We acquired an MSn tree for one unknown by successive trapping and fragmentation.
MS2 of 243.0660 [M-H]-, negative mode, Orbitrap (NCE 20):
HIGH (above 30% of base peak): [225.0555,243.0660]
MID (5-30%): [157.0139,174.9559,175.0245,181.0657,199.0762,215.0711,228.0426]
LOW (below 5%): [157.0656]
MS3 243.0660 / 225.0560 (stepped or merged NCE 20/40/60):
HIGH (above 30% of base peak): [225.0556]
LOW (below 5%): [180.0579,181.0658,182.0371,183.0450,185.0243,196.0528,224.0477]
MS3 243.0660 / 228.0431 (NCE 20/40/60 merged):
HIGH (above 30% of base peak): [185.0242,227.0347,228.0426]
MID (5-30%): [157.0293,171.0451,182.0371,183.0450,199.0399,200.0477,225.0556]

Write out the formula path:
C14H11O4-, minus H2O gives C14H9O3-
C14H11O4-, minus CH3 gives C13H8O4-
Formula: C14H12O4
Class: Phenylpropanoids and polyketides / Stilbenes
Np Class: Shikimates and Phenylpropanoids / Stilbenoids
Smiles: Oc1cc(O)cc(C=Cc2c(O)cccc2O)c1
Name: Gnetol
Reported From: Gnetum ula, Gnetum montanum, among others
